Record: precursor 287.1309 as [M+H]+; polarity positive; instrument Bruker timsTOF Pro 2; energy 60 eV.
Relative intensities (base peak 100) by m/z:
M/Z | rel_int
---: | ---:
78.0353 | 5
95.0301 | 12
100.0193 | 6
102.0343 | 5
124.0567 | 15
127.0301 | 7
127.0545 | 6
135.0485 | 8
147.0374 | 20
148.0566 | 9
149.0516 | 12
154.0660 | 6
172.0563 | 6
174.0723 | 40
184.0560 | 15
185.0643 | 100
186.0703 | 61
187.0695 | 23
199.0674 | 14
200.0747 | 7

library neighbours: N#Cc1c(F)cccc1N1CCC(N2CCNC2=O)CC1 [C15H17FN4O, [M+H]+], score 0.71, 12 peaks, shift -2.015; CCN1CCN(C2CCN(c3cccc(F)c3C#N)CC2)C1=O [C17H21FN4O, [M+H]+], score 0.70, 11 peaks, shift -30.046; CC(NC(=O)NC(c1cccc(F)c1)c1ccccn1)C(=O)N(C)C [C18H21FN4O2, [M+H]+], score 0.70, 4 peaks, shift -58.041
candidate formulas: C12H24F2OS2 (-0.1 ppm), C7H17ClF2N8 (+1.2 ppm), C9H23ClN4O2S (+2.1 ppm), C15H15FN4O (+2.2 ppm), C10H21F2N2O3P (-7.6 ppm); 32 CHNOPSFCl formulas within 10 ppm
formula: C15H15FN4O
precursor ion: C15H16FN4O+
smiles: Cc1noc(C2CCN(c3cccc(F)c3C#N)CC2)n1
